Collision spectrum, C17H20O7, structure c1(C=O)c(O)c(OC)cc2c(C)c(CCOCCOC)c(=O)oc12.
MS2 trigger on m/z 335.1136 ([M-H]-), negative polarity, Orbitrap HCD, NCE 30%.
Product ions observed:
5 to 30%: 307.081 [C15H15O7-],203.034 [C11H7O4-] | over 30%: 335.112 [C17H19O7-],320.089 [C16H16O7-],292.094 [C15H16O6-]
